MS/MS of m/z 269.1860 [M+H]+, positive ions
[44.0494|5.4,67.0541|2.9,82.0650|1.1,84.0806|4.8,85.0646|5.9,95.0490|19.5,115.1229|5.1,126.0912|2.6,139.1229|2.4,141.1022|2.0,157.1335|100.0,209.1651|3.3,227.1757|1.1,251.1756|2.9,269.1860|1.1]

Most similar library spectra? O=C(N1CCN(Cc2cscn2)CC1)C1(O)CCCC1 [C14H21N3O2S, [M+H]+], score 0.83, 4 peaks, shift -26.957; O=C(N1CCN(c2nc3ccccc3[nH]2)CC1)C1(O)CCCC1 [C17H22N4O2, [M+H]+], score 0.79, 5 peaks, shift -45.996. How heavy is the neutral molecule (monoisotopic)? 268.1787. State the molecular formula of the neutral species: C14H24N2O3. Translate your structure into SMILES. CC(=O)N1CCC(CN(C)C(=O)C2(O)CCCC2)C1. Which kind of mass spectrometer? Orbitrap ID-X. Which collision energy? NCE 30.
